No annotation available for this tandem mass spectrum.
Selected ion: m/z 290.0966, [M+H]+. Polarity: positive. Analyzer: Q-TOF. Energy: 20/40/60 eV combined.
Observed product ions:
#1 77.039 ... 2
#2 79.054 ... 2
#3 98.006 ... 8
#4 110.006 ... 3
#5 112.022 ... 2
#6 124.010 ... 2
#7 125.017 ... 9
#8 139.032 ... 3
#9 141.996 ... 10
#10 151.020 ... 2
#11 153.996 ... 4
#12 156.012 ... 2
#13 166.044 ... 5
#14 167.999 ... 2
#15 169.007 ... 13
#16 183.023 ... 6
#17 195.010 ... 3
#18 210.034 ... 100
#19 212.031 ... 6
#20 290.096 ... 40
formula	C14H15N3O2S
smiles	Cn1cc(-c2ncc(C(=O)OC3(C4CC4)CC3)s2)cn1
